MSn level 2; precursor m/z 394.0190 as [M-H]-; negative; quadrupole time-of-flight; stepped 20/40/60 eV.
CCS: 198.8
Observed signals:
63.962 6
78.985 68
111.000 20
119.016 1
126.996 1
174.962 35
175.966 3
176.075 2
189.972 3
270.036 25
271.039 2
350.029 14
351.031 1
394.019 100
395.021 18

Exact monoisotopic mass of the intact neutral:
395.0264
Formula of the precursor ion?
C14H17ClNO6S2-
Which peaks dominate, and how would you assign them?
270.036 C12H13ClNO2S-, 174.962 C6H4ClO2S-, 78.985 CH3O2S-
Any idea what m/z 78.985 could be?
CH3O2S-
What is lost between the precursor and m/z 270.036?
C2H4O4S
Which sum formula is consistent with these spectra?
C14H18ClNO6S2
Ring/double-bond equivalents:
6
What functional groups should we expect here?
carboxylic acid, sulfonamide, benzene ring, piperidine, aryl chloride
Which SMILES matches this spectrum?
CS(=O)(=O)CC1CCN(S(=O)(=O)c2ccc(C(=O)O)cc2Cl)CC1
